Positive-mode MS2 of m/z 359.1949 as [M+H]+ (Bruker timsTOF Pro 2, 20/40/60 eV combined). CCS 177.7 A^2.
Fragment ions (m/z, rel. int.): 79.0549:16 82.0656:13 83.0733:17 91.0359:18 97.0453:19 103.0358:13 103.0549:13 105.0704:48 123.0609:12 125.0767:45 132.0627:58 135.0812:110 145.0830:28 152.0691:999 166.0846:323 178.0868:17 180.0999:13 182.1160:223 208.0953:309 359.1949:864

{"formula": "C18H25F3N2O2", "smiles": "COc1ccccc1CCNC(=O)N1CCC(C(F)(F)F)C(C)(C)C1"}
